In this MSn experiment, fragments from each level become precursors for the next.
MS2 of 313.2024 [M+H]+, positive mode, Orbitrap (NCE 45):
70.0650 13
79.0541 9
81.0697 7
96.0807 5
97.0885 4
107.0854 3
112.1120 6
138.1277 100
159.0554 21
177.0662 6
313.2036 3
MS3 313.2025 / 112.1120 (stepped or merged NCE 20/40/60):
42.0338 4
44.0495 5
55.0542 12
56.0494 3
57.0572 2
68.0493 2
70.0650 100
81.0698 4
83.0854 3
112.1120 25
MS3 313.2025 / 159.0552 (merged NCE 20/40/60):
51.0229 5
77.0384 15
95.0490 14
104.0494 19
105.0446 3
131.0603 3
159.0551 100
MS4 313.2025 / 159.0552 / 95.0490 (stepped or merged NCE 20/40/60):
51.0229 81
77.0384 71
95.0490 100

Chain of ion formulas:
C18H25N4O+, minus C11H11N3O gives C7H14N+
C18H25N4O+, minus C9H18N2 gives C9H7N2O+
formula	C18H24N4O
smiles	C(=O)(NC1CC2CCCC(C1)N2C)c1nn(C)c2ccccc12
